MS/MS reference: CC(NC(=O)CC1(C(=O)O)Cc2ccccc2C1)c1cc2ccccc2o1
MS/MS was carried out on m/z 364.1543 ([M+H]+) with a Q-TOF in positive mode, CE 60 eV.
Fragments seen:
**intense (30-100%)** 91.0546, 115.0546, 117.0702, 145.0652
**moderate (5-30%)** 127.0547, 129.0704
**faint (0-5%)** 131.0859, 144.0576
Ion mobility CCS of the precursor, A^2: 267.6
